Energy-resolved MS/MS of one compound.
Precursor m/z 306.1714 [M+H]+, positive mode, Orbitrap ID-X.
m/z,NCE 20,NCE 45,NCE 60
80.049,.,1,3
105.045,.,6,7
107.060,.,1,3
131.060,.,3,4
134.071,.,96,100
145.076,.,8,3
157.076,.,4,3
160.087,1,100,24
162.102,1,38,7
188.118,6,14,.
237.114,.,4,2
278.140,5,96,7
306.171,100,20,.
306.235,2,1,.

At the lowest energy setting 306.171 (C18H20N5+) is the base peak; at the highest, 134.071 (C7H8N3+) is.
Formula: C18H19N5
Smiles: c1ccc2c(c1)ncn2C1CN(c2cc(C3CCC3)ncn2)C1
